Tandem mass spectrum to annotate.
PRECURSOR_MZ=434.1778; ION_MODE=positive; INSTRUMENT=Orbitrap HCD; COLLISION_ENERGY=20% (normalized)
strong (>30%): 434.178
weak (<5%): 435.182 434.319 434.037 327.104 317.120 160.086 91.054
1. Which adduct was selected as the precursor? [M+H]+
2. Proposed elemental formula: C24H21F2N5O
3. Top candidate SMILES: O=C(c1cc(F)ccc1F)N1CCC2(C1)Nc1cccnc1N=C2NCc1ccccc1
